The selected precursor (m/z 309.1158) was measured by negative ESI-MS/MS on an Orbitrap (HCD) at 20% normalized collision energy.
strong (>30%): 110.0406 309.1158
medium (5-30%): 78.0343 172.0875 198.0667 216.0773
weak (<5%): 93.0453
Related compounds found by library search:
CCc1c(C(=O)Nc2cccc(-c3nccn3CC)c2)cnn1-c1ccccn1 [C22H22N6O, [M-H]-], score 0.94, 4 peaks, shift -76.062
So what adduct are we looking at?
[M-H]-
Formula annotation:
C17H15FN4O
Write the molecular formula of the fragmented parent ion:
C17H14FN4O-
What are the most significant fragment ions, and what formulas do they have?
198.0667 C11H8N3O-, 172.0875 C10H10N3-, 110.0406 C6H5FN-, 93.0453 C5H5N2-, 78.0343 C5H4N-
Give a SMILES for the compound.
c1ccc(-n2ncc(C(=O)Nc3cccc(F)c3)c2CC)nc1
